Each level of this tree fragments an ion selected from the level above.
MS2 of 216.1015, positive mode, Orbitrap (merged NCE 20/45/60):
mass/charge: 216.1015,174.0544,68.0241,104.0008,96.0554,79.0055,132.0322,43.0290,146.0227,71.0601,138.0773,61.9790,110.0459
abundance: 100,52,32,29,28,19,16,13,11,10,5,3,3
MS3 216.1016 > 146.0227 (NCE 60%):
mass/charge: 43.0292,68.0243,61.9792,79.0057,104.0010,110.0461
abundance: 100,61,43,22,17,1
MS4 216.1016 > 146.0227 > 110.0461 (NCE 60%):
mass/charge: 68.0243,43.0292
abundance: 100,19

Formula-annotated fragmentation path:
C8H15ClN5+ -(C5H10)-> C3H5ClN5+ -(ClH)-> C3H4N5+
ADDUCT: [M+H]+
FORMULA: C8H14ClN5
CLASS: Organoheterocyclic compounds > Triazines > 1,3,5-triazines
SMILES: CCNc1nc(Cl)nc(NC(C)C)n1
NAME: atrazine
